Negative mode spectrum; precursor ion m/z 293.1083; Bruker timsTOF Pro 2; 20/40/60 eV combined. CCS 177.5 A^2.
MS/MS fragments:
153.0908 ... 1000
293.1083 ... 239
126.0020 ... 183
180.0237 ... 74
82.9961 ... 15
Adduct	[M-H]-
Formula	C13H18N4O2S
Fragments	180.0237 C7H6N3OS-, 126.0020 C5H4NOS-
Smiles	CC(C)(C)Cc1nnc(NCc2cc(C(N)=O)cs2)o1
